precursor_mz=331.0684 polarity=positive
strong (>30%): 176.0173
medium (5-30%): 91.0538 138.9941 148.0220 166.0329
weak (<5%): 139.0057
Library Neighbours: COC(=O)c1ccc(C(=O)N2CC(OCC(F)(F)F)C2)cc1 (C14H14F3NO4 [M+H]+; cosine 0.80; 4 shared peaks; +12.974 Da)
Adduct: [M+H]+
Formula: C15H14N4OS2
Smiles: Cc1nc2ccc(C(=O)Nc3c4c(nn3C)CSC4)cc2s1
Instrument: Orbitrap ID-X
Collision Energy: 60% (normalized)
